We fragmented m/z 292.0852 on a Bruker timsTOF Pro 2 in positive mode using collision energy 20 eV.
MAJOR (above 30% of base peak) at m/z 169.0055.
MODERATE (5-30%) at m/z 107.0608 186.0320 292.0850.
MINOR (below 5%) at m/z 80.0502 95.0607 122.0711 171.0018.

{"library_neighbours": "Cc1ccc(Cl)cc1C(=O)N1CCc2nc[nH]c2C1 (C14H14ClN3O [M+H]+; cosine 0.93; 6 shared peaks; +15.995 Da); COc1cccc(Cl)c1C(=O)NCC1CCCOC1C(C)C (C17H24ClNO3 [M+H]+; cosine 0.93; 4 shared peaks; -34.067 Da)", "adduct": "[M+H]+", "formula": "C14H14ClN3O2", "fragments": "186.0320 C8H9ClNO2+; 169.0055 C8H6ClO2+; 107.0608 C6H7N2+", "rdbe": "9", "smiles": "COc1cc(Cl)ccc1C(=O)N1CCc2nc[nH]c2C1", "name": "5-(4-CHLORO-2-METHOXYBENZOYL)-4,5,6,7-TETRAHYDRO-1H-IMIDAZO[4,5-C]PYRIDINE"}
